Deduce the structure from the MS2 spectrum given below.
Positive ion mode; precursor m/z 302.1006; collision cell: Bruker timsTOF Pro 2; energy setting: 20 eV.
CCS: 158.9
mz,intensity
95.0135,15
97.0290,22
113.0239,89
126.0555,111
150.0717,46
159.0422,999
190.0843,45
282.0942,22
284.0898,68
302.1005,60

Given [M+H]+, one obtains M = 302.1006 - 1.0073 = 301.0933 Da.
My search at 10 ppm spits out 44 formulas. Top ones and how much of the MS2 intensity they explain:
C14H14F3NO3 +2.5 ppm, 100%
C12H11N7O3 +3.3 ppm, 95%
C8H15F3N5O2P +5.9 ppm, 100%
C10H21FNO4PS +6.7 ppm, 97%
C9H17F2N3O4S +8.4 ppm, 97%
Rather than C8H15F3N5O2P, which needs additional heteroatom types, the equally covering C14H14F3NO3 is selected (+2.5 ppm, RDBE 7).
What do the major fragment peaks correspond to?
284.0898 C14H13F3NO2+, loss of water (H2O)
190.0843 C9H11F3N+, loss of C5H4O3
159.0422 C8H6F3+, loss of C6H9NO3
150.0717 C9H9FN+, loss of C5H6F2O3
126.0555 C6H8NO2+, loss of C8H7F3O
113.0239 C5H5O3+, loss of C9H10F3N
Bond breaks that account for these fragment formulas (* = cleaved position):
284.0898 *C(=O)C1(C(=O)N(C)Cc2ccccc2C(F)(F)F)CC1
190.0843 *N(C)Cc1ccccc1C(F)(F)F
159.0422 *Cc1ccccc1C(F)(F)F
126.0555 *C(=O)C1(C(=O)N(*)C)CC1
Conclusion: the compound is CN(Cc1ccccc1C(F)(F)F)C(=O)C1(C(=O)O)CC1, formula C14H14F3NO3.
